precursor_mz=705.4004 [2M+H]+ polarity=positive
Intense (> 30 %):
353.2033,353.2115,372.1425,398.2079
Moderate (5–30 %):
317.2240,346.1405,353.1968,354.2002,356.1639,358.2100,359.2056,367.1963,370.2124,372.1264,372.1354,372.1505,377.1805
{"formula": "C19H26F2N2O2", "fragments": "353.2033 C19H27F2N2O2+", "instrument": "Bruker timsTOF Pro 2", "collision_energy": "20 eV", "ccs": "264.3"}
